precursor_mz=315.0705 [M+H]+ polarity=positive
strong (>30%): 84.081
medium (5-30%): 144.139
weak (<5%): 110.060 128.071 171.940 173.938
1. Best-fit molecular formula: C13H19BrN2O2
2. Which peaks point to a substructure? 84.081 = tetrahydropyridinium (piperidine type)
3. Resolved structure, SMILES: CCCOC1CCCN(C(=O)c2cc(Br)c[nH]2)C1
4. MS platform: Bruker timsTOF Pro 2
5. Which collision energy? 40 eV
6. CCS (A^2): 163.4
